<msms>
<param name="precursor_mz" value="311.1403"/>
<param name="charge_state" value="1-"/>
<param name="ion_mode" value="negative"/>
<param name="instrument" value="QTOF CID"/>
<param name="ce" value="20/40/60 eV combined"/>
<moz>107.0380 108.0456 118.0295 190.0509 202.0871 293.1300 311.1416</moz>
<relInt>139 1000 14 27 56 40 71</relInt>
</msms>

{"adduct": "[M-H]-", "neutral_mass": "312.1474", "precursor_ion": "C18H19N2O3-", "fragments": "202.0871 C12H12NO2-; 108.0456 C6H6NO-; 107.0380 C6H5NO-", "formula": "C18H20N2O3", "rdbe": "10", "groups": "amide, phenol, benzene ring", "smiles": "CC(NC(=O)CCC(=O)Nc1ccccc1O)c1ccccc1"}
